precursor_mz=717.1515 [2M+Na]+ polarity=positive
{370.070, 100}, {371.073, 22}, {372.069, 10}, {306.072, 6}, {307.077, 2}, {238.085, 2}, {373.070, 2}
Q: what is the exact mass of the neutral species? 347.0803
Which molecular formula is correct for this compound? C15H16F3NO3S
Proposed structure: CC(CS(C)=O)NC(=O)C1=Cc2ccccc2OC1C(F)(F)F
Instrument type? Bruker timsTOF Pro 2
Which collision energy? stepped 20/40/60 eV
CCS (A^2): 252.0
